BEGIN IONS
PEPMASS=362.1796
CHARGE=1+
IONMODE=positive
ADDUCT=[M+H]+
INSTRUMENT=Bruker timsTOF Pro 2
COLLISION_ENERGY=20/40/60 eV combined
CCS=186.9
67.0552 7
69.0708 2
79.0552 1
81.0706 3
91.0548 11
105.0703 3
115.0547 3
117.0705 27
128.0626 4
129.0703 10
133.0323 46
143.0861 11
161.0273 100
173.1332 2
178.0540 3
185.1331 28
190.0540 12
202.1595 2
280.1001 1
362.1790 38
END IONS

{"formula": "C20H27NO3S", "smiles": "O=C(C1CCS(=O)(=O)CC1)N1CC2(CCCCC2)C1c1ccccc1", "name": "4-{1-phenyl-2-azaspiro[3.5]nonane-2-carbonyl}-1lambda6-thiane-1,1-dione"}
